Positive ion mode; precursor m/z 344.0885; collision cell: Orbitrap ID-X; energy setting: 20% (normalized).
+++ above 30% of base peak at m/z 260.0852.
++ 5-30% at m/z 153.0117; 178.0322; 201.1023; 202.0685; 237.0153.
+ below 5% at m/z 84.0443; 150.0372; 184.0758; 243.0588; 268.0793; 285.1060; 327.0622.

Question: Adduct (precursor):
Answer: [M+H]+
Question: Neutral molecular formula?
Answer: C17H17N3OS2
Question: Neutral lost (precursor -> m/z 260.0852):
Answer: C4H4S
Question: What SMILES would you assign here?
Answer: CC1=C(C(=O)Nc2ccccc2C)C(c2cccs2)NC(=S)N1
Question: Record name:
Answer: 6-methyl-N-(2-methylphenyl)-4-(2-thienyl)-2-thioxo-1,2,3,4-tetrahydro-5-pyrimidinecarboxamide
